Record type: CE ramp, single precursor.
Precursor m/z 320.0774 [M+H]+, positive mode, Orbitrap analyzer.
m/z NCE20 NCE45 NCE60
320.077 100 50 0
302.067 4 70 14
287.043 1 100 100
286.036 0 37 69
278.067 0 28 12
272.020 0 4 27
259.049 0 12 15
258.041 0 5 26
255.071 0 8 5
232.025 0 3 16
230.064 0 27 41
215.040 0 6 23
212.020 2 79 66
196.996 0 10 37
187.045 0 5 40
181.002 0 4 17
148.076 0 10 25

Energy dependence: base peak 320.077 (C16H18NO2S2+) at low CE -> 287.043 (C15H13NOS2+) at high CE.
FRAGMENTS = 302.067 C16H16NOS2+; 287.043 C15H13NOS2+; 286.036 C15H12NOS2+; 278.067 C14H16NOS2+; 272.020 C14H10NOS2+; 259.049 C14H13NS2+; 258.041 C14H12NS2+; 232.025 C12H10NS2+
FORMULA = C16H17NO2S2
SMILES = COc1ccc(-n2c(C)cc(SC)c(C(C)=O)c2=S)cc1
